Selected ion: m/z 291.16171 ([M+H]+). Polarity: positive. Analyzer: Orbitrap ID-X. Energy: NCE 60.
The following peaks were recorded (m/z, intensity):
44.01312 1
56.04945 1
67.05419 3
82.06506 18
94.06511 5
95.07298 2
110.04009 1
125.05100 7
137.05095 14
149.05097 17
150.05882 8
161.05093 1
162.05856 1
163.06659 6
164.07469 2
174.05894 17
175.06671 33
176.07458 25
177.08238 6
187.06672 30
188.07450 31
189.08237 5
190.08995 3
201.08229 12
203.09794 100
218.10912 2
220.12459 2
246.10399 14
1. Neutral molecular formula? C15H19FN4O
2. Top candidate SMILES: CCNC(=O)N1CCC(c2nc3c(F)cccc3[nH]2)CC1
